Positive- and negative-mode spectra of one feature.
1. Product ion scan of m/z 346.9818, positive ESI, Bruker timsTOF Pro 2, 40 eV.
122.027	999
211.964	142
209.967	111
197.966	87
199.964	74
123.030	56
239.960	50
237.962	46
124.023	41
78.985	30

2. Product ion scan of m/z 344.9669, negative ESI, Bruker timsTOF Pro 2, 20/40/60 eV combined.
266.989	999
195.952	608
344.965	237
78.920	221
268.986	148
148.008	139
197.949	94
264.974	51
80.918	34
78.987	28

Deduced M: 345.9745 from 346.9818 as [M+H]+, 345.9742 from 344.9669 as [M-H]-.
{"formula": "C10H11BrN4O3S", "fragments": "from the [M-H]- precursor, 266.989 C9H8BrN4O-, 264.974 C9H6BrN4O-, 195.952 C6H3BrN3-, 148.008 C4H6NO3S-, 78.920 Br-", "smiles": "C(#N)c1nc(NC(=O)CN(C)S(C)(=O)=O)ccc1Br"}
